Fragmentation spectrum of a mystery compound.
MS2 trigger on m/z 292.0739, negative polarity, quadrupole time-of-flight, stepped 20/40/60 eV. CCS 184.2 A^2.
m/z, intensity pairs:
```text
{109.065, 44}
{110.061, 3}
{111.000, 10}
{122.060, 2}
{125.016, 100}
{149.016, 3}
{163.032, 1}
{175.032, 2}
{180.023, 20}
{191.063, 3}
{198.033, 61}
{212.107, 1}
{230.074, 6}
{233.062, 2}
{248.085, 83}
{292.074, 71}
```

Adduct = [M-H]-
Formula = C15H16ClNO3
Smiles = O=C(O)CN(Cc1ccc(Cl)cc1)C(=O)C1CC=CC1
